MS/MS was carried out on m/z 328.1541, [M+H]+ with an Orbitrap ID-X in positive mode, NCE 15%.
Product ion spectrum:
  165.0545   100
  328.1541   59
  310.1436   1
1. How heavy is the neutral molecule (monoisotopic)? 327.1471
2. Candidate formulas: C19H21NO4 (-0.7 ppm), C16H22FNO5 (-4.2 ppm), C20H17N5 (-4.8 ppm); 22 CHNOPSFCl formulas within 5 ppm
3. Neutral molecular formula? C19H21NO4
4. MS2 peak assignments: 165.0545 C9H9O3+
5. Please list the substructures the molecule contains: amide, methoxy, benzene ring
6. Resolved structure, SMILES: COc1cccc(C(=O)NCC2Cc3ccccc3CO2)c1OC
7. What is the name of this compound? N-(isochroman-3-ylmethyl)-2,3-dimethoxybenzamide
